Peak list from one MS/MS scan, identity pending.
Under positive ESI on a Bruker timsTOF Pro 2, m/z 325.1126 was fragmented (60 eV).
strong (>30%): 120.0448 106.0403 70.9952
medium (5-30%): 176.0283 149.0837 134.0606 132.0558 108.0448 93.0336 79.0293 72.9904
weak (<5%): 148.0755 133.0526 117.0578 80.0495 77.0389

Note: [M+H]+ assumed; M = 325.1126 - 1.0073 = 324.1053 Da.
formula_candidates=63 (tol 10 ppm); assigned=C17H16N4OS; error=+2.6 ppm; rdbe=12
Proposed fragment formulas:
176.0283 C8H6N3S+, loss of C9H11NO
134.0606 C8H8NO+, loss of C9H9N3S
120.0448 C7H6NO+, loss of C10H11N3S
108.0448 C6H6NO+, loss of C11H11N3S
93.0336 C6H5O+, loss of C11H12N4S
80.0495 C5H6N+, loss of C12H11N3OS
79.0293 C4H3N2+, loss of C13H14N2OS
Fragments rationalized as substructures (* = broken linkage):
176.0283 *Cc1csc(-c2ncccn2)n1
134.0606 *C1CN(*)c2ccccc2O1
93.0336 *Oc1ccccc1*
79.0293 *c1ncccn1
Our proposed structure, CC1CN(Cc2csc(-c3ncccn3)n2)c2ccccc2O1, matches the formula C17H16N4OS.
